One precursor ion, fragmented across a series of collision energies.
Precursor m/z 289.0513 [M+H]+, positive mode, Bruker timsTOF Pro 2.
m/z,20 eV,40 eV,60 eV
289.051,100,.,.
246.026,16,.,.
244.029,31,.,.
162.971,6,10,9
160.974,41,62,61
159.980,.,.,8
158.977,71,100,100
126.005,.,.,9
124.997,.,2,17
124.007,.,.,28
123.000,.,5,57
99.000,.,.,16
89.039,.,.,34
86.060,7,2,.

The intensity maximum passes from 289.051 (C12H15Cl2N2O2+) at low energy to 158.977 (C7H5Cl2+) at high energy.
{"fragments": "244.029 C11H12Cl2NO+, 158.977 C7H5Cl2+, 124.007 C7H5Cl+, 123.000 C7H4Cl+, 89.039 C7H5+", "formula": "C12H14Cl2N2O2", "smiles": "NC(=O)C1CN(Cc2c(Cl)cccc2Cl)CCO1", "name": "4-[(2,6-dichlorophenyl)methyl]morpholine-2-carboxamide"}
